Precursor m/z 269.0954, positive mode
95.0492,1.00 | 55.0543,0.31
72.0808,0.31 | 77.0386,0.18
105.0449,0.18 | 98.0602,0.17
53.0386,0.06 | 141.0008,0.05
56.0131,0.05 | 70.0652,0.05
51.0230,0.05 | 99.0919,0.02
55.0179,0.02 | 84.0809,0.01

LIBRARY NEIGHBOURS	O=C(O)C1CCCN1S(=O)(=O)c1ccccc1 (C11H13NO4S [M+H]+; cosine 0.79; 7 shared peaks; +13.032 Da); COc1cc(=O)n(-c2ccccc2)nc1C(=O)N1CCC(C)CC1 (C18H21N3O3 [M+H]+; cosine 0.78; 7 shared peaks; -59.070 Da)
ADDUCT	[M+H]+
CANDIDATE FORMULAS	C12H16N2O3S (-0.1 ppm), C12H13F5O (-2.0 ppm), C10H18FO5P (+2.0 ppm), C12H14ClFN4 (-3.7 ppm); 13 CHNOPSFCl formulas within 5 ppm
FORMULA	C12H16N2O3S
DIAGNOSTIC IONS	77.0386 = phenyl; 70.0652 = pyrrolinium (proline/pyrrolidine immonium)
RDBE	6
SMILES	c1ccc(S(=O)(=O)NCC(=O)N2CCCC2)cc1
INSTRUMENT	Orbitrap ID-X
COLLISION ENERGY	NCE 60
